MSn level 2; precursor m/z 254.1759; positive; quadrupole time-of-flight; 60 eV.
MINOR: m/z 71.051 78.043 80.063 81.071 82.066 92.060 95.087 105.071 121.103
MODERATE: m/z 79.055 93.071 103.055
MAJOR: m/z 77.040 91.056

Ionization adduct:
[M+H]+
Chemical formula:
C14H23NO3
Anyone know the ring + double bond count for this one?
4
Candidate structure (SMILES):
C1CC(CO)CCC12CCN2C(=O)C1CCOC1
